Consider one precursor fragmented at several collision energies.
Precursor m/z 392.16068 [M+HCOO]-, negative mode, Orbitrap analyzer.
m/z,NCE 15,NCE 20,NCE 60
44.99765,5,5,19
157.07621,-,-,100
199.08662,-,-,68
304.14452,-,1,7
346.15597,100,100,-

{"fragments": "346.15597 C21H20N3O2-", "formula": "C21H21N3O2", "smiles": "c1ccc(C(C)NC(=O)c2cc(NC(C)=O)cc3nc(C)ccc23)cc1", "name": "7-ACETAMIDO-2-METHYL-N-(1-PHENYLETHYL)QUINOLINE-5-CARBOXAMIDE"}
